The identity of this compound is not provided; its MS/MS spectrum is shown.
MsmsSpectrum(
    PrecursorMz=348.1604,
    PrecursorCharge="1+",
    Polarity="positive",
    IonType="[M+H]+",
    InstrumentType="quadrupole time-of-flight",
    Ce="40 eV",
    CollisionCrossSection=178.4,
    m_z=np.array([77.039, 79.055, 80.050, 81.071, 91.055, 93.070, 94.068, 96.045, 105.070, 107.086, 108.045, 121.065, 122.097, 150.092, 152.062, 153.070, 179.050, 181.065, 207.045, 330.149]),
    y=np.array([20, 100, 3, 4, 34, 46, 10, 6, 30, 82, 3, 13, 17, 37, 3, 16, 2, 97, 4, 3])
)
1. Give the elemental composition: C22H21NO3
2. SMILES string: O=C(O)c1ccccc1-c1ccccc1C(=O)N1CC2CC=CCC2C1
